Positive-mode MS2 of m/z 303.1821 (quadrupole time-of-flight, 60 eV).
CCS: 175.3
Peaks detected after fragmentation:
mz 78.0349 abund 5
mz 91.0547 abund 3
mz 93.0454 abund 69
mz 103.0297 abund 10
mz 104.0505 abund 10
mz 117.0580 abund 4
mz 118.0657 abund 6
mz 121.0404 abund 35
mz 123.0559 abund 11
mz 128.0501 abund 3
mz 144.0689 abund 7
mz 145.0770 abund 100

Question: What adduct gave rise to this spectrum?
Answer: [M+H]+
Question: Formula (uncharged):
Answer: C16H22N4O2
Question: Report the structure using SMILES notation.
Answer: CC(C)Nc1ncccc1C(=O)N1CCCC2C(=O)NCC21
